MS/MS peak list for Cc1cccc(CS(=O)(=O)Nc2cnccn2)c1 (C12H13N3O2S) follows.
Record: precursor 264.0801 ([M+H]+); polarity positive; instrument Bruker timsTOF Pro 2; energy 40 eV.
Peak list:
tall: 105.0706 [C8H9+]
medium: 79.0552 [C6H7+],103.0555 [C8H7+]
short: 77.0391 [C6H5+],120.0812,81.0454 [C4H5N2+],158.0978,82.0538,108.0559
